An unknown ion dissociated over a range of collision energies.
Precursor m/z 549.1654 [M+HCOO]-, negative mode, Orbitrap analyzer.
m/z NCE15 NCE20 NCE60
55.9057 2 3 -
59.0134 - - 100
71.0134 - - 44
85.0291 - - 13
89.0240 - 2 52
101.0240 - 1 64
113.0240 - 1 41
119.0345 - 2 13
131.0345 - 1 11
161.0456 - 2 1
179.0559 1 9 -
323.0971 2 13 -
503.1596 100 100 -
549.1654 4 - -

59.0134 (C2H3O2-) becomes the base peak at high energy, while 503.1596 (C18H31O16-) holds that role at low energy.
Q: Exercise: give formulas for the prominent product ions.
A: 503.1596 C18H31O16-; 323.0971 C12H19O10-; 131.0345 C5H7O4-; 119.0345 C4H7O4-; 113.0240 C5H5O3-; 101.0240 C4H5O3-; 89.0240 C3H5O3-; 85.0291 C4H5O2-
Q: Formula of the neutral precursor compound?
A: C18H32O16
Q: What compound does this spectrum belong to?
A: Melezitose
Q: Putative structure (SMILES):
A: OCC1OC(OC2C(O)C(CO)OC2(CO)OC2OC(CO)C(O)C(O)C2O)C(O)C(O)C1O
